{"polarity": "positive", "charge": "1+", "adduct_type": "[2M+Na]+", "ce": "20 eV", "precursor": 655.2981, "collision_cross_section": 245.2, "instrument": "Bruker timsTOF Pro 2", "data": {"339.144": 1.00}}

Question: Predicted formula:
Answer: C16H20N4O3
Question: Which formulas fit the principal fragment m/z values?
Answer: 339.144 C16H20N4NaO3+
